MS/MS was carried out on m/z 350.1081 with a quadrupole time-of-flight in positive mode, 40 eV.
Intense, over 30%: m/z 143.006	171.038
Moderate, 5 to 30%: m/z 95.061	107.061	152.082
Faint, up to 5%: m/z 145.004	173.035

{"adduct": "[M+H]+", "formula": "C17H17ClFN3O2", "fragments": "171.038 C9H9ClF+, 152.082 C7H10N3O+", "smiles": "c1cc(Cl)cc(F)c1C(C)(C)C(=O)NCC(=O)Nc1cccnc1"}
